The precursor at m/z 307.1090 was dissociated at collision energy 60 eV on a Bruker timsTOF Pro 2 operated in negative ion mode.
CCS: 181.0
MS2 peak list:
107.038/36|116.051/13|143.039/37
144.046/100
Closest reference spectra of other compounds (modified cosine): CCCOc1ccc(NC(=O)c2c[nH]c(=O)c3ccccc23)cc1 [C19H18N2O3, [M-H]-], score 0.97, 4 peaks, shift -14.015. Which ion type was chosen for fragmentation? [M-H]-. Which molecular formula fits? C18H16N2O3. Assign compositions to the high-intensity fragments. 144.046 C9H6NO-; 143.039 C9H5NO-; 116.051 C8H6N-; 107.038 C6H5NO-. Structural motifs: amide; benzene ring; pyridine. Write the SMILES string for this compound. CCOc1ccc(NC(=O)c2c[nH]c(=O)c3ccccc23)cc1.
